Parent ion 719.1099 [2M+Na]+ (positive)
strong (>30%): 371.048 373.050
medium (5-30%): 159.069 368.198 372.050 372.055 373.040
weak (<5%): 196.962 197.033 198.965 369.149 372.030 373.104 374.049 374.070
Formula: C15H17BrN4O. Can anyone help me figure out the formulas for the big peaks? 371.048 C15H17BrN4NaO+. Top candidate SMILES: Cc1c(Br)cccc1C(=O)NCCc1nncn1C1CC1. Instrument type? Bruker timsTOF Pro 2. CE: 60 eV. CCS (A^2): 248.9.
